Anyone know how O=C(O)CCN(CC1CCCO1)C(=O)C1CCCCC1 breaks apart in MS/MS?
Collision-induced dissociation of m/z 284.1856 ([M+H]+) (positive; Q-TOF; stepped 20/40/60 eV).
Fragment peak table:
> 30 %:
83.086, 114.092, 174.113, 284.186
5–30 %:
70.065, 85.065
≤ 5 %:
96.081, 111.081, 156.102, 266.175
